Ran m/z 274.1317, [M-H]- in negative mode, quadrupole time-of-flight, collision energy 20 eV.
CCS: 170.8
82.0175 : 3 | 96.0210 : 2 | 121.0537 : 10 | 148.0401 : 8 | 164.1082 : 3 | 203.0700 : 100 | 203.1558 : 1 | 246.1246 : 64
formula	C13H17N5O2
fragments	148.0401 C8H6NO2-
groups	amide, benzene ring
smiles	CCCOc1ccc(NC(=O)Cn2cnnn2)c(C)c1
